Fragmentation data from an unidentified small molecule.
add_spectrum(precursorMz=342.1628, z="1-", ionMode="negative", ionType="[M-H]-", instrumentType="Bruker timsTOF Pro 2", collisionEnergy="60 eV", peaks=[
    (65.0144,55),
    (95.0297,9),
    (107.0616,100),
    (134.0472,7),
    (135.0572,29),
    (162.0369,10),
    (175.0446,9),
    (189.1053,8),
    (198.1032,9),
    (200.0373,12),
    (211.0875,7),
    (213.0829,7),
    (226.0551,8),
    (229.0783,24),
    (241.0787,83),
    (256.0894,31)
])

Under [M-H]-, neutral M equals 342.1628 + 1.0073 = 343.1701 Da.
Elemental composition C19H22FN3O2 (+1.4 ppm, RDBE 10), picked from 44 formulas within 10 ppm.
Breaking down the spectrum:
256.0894 C14H11FN3O-, loss of C5H10O
241.0787 C14H10FN2O-, loss of C5H11NO
229.0783 C13H10FN2O-, loss of C6H11NO
107.0616 C6H7N2-, loss of C13H14FNO2
65.0144 C3HN2-, loss of C16H20FNO2
Pieces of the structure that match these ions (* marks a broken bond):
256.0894 *N(Cc1ccc(F)cc1)C(=O)c1cc(C2CC2)[nH]n1
107.0616 *c1cc(C2CC2)[nH]n1
65.0144 *c1cc(*)[nH]n1
The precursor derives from 5-cyclopropyl-N-[(4-fluorophenyl)methyl]-N-(oxan-4-yl)-1H-pyrazole-3-carboxamide (C19H22FN3O2), SMILES O=C(c1cc(C2CC2)[nH]n1)N(Cc1ccc(F)cc1)C1CCOCC1.
